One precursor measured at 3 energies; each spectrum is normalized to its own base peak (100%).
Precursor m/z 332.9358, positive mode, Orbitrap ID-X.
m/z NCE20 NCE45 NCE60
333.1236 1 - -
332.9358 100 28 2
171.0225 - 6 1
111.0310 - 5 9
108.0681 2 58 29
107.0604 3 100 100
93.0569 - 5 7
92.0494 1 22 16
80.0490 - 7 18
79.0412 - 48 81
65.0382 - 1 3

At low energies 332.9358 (C10H10BrN2O2S2+) dominates the spectrum; 107.0604 (C6H7N2+) does so at high energies.
Q: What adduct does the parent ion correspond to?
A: [M+H]+
Q: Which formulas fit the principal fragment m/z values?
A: 108.0681 C6H8N2+, 107.0604 C6H7N2+, 92.0494 C6H6N+, 80.0490 C5H6N+, 79.0412 C5H5N+
Q: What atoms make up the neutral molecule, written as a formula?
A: C10H9BrN2O2S2
Q: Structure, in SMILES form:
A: O=S(=O)(NCc1cccnc1)c1ccc(Br)s1
